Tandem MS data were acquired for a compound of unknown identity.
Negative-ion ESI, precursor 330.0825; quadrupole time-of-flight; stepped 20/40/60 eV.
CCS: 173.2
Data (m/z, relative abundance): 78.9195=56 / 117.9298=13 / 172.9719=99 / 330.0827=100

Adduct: [M-H]-
Diagnostic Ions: 78.9195 = bromide
Formula: C13H22BrN3O2
Rdbe: 4
Groups: amide, alcohol, pyrazole, aryl bromide
Smiles: CCc1n[nH]c(C(=O)NC(C(C)C)C(C)(C)O)c1Br
